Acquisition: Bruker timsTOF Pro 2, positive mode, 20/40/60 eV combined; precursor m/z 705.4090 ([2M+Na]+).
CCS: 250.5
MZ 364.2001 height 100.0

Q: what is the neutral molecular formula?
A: C20H27N3O2
